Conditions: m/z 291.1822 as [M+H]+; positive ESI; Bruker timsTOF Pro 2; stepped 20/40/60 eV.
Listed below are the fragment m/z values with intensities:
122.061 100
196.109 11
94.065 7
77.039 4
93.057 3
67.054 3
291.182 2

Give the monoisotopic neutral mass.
290.1743
Formula, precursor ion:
C15H23N4O2+
Annotated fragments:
196.109 C9H14N3O2+; 122.061 C7H8NO+; 94.065 C6H8N+
What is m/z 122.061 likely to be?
C7H8NO+
Precursor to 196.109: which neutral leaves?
C6H9N
Determine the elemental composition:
C15H22N4O2
How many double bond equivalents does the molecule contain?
7
Substructure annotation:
amide, urea, piperidine
Connectivity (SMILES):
n1(C)ccc(C)c1C(=O)N1CCC(N2CCNC2=O)CC1
